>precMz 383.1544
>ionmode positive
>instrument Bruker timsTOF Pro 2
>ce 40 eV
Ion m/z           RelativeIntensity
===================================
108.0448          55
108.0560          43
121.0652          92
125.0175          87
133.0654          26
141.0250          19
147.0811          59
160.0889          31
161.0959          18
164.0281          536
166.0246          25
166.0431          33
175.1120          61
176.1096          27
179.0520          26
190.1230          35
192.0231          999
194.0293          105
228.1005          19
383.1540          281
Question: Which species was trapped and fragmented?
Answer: [M+H]+
Question: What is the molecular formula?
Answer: C20H22N4O2S
Question: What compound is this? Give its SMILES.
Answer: C1(c2cccc(OC)c2)CCN(C(=O)c2cnc(-c3cnn(C)c3)s2)CC1
